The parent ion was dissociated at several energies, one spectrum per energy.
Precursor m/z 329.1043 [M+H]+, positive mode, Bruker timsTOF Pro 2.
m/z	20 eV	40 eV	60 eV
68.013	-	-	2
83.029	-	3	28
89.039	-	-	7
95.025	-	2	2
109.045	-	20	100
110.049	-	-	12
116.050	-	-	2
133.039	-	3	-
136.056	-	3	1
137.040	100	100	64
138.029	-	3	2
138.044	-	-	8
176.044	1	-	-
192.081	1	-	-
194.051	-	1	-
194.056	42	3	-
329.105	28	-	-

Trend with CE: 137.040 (C8H6FO+) dominant early, 109.045 (C7H6F+) dominant late.
1. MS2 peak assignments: 194.056 C8H8N3O3+; 137.040 C8H6FO+; 109.045 C7H6F+
2. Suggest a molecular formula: C16H13FN4O3
3. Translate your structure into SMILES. Cc1cccc(C(=O)N2CC(n3cc(C#N)c(=O)[nH]c3=O)C2)c1F
